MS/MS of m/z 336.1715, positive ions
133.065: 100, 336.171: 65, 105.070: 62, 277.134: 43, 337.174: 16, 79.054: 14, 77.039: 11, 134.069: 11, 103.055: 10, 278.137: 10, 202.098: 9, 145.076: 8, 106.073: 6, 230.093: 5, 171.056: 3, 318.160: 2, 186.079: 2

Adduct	[M+H]+
Formula	C20H21N3O2
Smiles	CNC(=O)Cn1ccc2ccc(NC(=O)c3ccc(C)cc3C)cc21
Name	2,4-dimethyl-N-{1-[(methylcarbamoyl)methyl]-1H-indol-6-yl}benzamide
Instrument	Bruker timsTOF Pro 2
Collision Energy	20/40/60 eV combined
Ccs	183.5
